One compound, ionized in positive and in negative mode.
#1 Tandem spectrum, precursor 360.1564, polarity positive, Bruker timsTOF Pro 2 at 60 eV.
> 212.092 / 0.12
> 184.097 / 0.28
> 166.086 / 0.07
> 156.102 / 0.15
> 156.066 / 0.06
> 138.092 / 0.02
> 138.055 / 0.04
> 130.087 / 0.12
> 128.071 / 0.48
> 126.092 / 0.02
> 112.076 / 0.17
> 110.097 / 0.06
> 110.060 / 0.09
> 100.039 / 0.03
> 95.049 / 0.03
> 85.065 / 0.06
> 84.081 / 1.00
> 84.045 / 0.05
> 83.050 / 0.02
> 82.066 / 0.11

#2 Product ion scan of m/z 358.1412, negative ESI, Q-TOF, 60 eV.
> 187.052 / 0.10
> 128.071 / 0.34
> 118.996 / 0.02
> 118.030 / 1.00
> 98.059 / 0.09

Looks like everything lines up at 359.1491 from 360.1564 as [M+H]+; 359.1485 from 358.1412 as [M-H]- neutral.
Based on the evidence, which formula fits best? C18H21N3O5
Annotate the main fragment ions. from the [M+H]+ precursor, 184.097 C9H14NO3+; 156.102 C8H14NO2+; 128.071 C6H10NO2+; 112.076 C6H10NO+; 84.081 C5H10N+
Enter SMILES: c1(OC)ccc(-c2noc(CCC(=O)N3CCC(C)(C(=O)O)C3)n2)cc1
